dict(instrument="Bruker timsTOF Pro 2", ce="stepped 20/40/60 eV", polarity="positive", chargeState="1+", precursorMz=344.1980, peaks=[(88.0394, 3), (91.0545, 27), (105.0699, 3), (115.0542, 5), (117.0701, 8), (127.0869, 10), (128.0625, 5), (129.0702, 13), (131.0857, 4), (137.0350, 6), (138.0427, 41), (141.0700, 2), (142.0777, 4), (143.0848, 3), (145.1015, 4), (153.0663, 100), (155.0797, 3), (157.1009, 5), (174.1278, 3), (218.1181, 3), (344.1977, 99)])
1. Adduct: [M+H]+
2. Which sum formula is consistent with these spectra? C19H25N3O3
3. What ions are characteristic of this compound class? 91.0545 = benzyl/tropylium
4. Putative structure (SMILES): C(=O)(c1c(C)nn(C)c1OC)N1CCC(c2ccccc2)C(CO)C1
